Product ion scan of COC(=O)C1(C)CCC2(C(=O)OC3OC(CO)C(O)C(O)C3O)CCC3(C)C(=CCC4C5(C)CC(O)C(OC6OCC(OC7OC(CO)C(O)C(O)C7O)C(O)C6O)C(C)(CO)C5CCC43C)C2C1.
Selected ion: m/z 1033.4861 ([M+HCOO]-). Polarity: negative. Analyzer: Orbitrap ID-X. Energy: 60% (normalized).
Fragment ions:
[59.013,36]
[71.013,100]
[85.029,42]
[89.024,31]
[101.024,62]
[113.024,40]
[483.309,30]
[531.333,35]
